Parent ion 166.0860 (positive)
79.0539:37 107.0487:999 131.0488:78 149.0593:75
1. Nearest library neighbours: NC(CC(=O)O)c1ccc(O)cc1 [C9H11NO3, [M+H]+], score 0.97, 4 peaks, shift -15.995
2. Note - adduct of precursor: [M+H]+
3. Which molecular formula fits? C9H11NO2
4. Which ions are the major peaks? 149.0593 C9H9O2+, 131.0488 C9H7O+, 79.0539 C6H7+
5. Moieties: carboxylic acid; primary amine; benzene ring
6. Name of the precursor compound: (s)-3-amino-3-phenylpropionic acid
7. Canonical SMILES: NC(CC(=O)O)c1ccccc1
8. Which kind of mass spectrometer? Orbitrap ID-X
9. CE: NCE 20%
